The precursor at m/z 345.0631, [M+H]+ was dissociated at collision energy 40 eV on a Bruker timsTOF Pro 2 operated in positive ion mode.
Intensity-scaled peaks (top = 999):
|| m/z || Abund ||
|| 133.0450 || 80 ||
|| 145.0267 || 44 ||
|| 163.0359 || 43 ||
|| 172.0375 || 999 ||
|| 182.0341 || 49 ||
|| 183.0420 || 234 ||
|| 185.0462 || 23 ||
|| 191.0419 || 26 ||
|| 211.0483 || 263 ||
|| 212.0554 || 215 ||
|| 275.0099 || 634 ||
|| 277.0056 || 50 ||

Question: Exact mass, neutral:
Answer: 344.0555
Question: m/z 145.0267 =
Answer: C7H4F3+
Question: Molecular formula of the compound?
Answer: C13H11F3N4O2S
Question: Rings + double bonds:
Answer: 9
Question: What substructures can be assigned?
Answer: nitrile; sulfonamide; benzene ring; pyrazole; trifluoromethyl
Question: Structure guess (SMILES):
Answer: FC(F)(F)c1cccc(-n2cc(S(=O)(=O)N(C)CC#N)cn2)c1
